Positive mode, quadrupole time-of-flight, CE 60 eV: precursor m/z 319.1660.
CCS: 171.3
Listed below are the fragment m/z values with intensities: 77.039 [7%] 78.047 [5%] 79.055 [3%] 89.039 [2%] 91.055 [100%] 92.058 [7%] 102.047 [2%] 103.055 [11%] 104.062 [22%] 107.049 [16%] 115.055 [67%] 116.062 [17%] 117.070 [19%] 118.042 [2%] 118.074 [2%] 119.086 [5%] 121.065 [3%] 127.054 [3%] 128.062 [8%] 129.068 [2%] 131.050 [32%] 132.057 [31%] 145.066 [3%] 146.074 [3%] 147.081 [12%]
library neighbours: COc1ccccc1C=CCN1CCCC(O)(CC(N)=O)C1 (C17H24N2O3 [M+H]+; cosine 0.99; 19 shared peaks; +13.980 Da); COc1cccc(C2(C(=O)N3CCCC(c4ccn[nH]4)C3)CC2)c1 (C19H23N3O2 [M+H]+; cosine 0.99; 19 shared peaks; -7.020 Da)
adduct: [M+H]+
candidate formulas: C10H19F5N6 (-1.3 ppm), C18H18N6 (-1.8 ppm), C17H22N2O4 (+2.4 ppm); 33 CHNOPSFCl formulas within 10 ppm
formula: C17H22N2O4
smiles: CNC(=O)C1CN(C(=O)C2(c3cccc(OC)c3)CC2)CCO1
